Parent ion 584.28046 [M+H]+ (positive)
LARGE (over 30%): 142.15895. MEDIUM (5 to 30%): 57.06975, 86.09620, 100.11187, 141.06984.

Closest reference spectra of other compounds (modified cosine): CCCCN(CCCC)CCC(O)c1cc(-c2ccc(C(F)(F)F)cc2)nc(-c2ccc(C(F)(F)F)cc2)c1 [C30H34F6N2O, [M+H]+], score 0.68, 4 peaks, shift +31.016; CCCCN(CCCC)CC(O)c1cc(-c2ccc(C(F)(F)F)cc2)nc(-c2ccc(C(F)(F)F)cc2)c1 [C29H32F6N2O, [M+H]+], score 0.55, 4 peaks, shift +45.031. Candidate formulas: C33H43Cl2N3O2 (-0.1 ppm), C29H46NO7PS (-0.1 ppm), C25H47Cl2F4N3OS (-3.6 ppm), C40H38FNS (+3.9 ppm); 195 CHNOPSFCl formulas within 5 ppm. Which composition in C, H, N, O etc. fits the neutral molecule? C33H43Cl2N3O2. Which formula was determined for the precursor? C33H44Cl2N3O2+. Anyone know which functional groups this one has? amide; tertiary amine; benzene ring; piperazine; aryl chloride. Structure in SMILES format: CC(C)CN(CC(=O)N1CCN(CC(OCc2ccc3ccccc3c2)c2ccc(Cl)cc2Cl)CC1)CC(C)C. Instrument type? Orbitrap ID-X. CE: NCE 45%.
